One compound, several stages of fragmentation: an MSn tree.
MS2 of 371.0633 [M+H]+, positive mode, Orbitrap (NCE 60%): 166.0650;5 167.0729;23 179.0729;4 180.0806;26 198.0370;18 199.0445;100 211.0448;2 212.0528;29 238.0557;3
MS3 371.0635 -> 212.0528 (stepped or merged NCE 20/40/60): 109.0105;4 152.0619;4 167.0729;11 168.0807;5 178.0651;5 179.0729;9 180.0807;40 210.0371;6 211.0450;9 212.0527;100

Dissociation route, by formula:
C17H15N4O2S2+ -(C4H5N3O2S)-> C13H10NS+
1. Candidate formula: C17H14N4O2S2
2. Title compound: 2-{[5-(10H-phenothiazin-10-ylmethyl)-1,3,4-oxadiazol-2-yl]sulfanyl}acetamide
3. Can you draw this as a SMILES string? NC(=O)CSc1nnc(CN2c3ccccc3Sc3ccccc32)o1
